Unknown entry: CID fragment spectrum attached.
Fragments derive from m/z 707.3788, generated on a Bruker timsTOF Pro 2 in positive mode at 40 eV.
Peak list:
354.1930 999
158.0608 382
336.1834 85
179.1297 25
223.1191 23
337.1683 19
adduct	[2M+H]+
formula	C19H23N5O2
groups	amide, alcohol, benzene ring, indole
smiles	C1C(c2nncn2C)CC(CNC(=O)c2cn(C)c3ccccc23)C1O
